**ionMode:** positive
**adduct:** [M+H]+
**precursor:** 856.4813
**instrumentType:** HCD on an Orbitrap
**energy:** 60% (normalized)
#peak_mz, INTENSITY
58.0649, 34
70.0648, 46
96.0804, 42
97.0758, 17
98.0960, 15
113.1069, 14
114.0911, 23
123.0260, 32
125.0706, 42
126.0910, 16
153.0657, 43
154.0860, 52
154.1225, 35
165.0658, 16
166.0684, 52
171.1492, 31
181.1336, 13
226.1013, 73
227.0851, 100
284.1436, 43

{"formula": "C36H65N13O9S", "smiles": "[N-]=[N+]=NCC(=O)NC(CCCN=C(N)N)C(=O)NCC(=O)NCCCCCC(=O)NCCCOCCOCCOCCCNC(=O)CCCCC1SCC2NC(=O)NC21"}
